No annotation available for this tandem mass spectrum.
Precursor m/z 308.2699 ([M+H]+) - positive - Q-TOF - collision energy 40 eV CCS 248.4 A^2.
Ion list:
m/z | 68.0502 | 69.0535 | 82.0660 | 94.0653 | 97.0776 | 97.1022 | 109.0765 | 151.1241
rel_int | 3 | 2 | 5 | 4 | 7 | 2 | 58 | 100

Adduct [M+H]+ -> M = 308.2699 - 1.0073 = 307.2626 Da
Tolerance 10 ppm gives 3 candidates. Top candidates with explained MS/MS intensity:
C18H33N3O +0.8 ppm, 99%
C15H34FN3O2 -2.9 ppm, 55%
C11H30FN9 +5.9 ppm, 1%
Best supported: C18H33N3O, mass error +0.8 ppm, RDBE 4.
With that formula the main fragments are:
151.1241 C9H15N2+, loss of C9H19NO
109.0765 C6H9N2+, loss of C12H25NO
97.0776 C5H9N2+, loss of C13H25NO
94.0653 C6H8N+, loss of C12H26N2O
82.0660 C5H8N+, loss of C13H26N2O
68.0502 C4H6N+, loss of C14H28N2O
Possible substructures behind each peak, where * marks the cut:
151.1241 *Cc1c(C)nn(CCC)c1C
97.0776 *c1c(C)nn(*)c1C
This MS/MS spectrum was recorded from CCCn1nc(C)c(CNCC2CCOC2C(C)(C)C)c1C, which has the formula C18H33N3O.
Note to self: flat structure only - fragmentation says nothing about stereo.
